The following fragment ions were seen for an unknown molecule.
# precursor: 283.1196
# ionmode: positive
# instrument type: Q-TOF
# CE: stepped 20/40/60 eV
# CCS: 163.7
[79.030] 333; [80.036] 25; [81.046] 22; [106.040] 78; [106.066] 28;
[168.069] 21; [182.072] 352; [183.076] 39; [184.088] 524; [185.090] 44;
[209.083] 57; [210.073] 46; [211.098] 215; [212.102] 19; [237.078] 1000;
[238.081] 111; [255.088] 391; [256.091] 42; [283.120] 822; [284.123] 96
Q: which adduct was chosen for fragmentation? [M+H]+. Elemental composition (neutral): C15H14N4O2. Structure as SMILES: c1cccc(-c2nc3ncccn3c2NC(=O)OCC)c1.
